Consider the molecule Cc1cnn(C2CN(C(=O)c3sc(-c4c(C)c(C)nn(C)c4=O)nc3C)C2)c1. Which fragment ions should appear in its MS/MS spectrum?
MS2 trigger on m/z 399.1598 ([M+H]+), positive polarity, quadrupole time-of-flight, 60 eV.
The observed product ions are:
small peaks: 196.054; 165.048 [C8H9N2S+]; 193.044; 135.056 [C7H7N2O+]
mid-size peaks: 234.070 [C11H12N3OS+]; 70.995; 262.065 [C12H12N3O2S+]; 190.098
big peaks: 164.082 [C8H10N3O+]
